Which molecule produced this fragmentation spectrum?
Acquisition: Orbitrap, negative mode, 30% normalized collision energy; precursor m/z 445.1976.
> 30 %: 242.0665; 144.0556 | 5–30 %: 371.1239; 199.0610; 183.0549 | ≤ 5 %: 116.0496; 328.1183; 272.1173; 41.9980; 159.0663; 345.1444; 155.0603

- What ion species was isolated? [M-H]-
- Determine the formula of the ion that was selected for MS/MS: C24H25N6O3-
- What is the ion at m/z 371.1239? C20H15N6O2-
- Substructure-indicative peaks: 41.9980 = cyanate
- what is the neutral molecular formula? C24H26N6O3
- Which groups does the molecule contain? amide, aniline nitrogen, carbamate, benzene ring, indole, pyrimidine
- Canonical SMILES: N(C(=O)OC(C)(C)C)C(Cc1c[nH]c2ccccc12)C(=O)NNc1ncnc2ccccc12
